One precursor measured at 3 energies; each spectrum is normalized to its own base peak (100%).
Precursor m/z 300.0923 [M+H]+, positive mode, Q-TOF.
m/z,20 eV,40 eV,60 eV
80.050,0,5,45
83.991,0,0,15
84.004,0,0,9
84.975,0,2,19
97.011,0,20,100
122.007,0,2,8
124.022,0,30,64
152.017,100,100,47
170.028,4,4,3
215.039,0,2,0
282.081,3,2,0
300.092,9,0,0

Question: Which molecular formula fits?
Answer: C14H13N5OS
Question: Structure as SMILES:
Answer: N#Cc1c(C2CC2)n[nH]c1NC(=O)c1csc(C2CC2)n1
